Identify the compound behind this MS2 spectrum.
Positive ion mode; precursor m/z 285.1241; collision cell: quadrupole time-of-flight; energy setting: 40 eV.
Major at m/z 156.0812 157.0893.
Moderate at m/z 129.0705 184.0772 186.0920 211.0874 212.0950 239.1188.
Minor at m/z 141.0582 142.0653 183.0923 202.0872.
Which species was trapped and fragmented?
[M+H]+
Which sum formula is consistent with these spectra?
C16H16N2O3
Give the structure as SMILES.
Cc1ccc2cc(C(=O)NC3(C(=O)O)CC3)c(C)nc2c1
